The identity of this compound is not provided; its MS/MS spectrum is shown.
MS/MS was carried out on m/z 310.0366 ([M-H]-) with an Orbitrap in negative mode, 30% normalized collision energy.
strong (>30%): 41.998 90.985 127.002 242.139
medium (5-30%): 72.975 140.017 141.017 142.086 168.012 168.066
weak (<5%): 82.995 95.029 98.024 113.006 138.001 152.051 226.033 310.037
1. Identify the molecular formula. C14H14FNO2S2
2. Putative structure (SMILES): O=C(CSc1ccc(F)cc1)NCC(O)c1ccsc1
